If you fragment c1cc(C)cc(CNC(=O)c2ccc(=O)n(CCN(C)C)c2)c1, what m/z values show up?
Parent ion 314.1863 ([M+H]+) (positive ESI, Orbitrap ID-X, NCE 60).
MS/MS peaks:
High:
72.0806 [C4H10N+] / 105.0698 [C8H9+] / 150.0548 [C8H8NO2+]
Mid:
79.0541 [C6H7+] / 96.0443 [C5H6NO+] / 106.0286 [C6H4NO+] / 109.0284 / 121.0522 [C7H7NO+] / 122.0600 [C7H8NO+] / 138.0550 [C7H8NO2+] / 177.0659 [C9H9N2O2+] / 269.1282 [C16H17N2O2+]
